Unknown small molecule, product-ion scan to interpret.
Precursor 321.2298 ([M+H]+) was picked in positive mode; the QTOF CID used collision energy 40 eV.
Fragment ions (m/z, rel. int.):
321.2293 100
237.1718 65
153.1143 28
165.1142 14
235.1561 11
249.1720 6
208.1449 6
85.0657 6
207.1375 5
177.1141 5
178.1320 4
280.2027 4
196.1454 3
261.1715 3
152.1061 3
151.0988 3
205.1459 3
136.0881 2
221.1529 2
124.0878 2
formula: C17H28N4O2
groups: aniline nitrogen; pyrimidine
smiles: C1CCC(CN(C)c2ncc(C)c(N(C)CC3CCCO3)n2)O1
name: N2,N4,5-trimethyl-N2,N4-bis[(oxolan-2-yl)methyl]pyrimidine-2,4-diamine
